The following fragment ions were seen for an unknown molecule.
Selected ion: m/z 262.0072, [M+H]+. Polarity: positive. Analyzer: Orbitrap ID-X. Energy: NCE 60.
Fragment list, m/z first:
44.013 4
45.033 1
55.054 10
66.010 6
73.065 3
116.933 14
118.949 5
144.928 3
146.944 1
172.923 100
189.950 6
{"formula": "C9H12BrNO3", "smiles": "CC(C)(CO)NC(=O)c1ccc(Br)o1"}
